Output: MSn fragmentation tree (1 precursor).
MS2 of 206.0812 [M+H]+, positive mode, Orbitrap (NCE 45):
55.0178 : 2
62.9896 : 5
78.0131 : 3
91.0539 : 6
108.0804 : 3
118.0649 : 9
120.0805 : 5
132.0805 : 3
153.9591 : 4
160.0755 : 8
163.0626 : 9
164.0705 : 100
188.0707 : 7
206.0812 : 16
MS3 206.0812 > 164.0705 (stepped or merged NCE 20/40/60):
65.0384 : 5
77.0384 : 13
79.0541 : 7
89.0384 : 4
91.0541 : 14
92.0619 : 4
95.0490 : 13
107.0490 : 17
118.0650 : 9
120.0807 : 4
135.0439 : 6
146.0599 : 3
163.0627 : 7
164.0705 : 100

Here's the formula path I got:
C11H12NO3+ -(C2H2O)-> C9H10NO2+
- Which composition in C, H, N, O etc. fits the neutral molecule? C11H11NO3
- Connectivity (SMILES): CN1C(=O)CCc2cc(C(=O)O)ccc21
- Compound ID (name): 1-methyl-2-oxo-1,2,3,4-tetrahydroquinoline-6-carboxylic acid
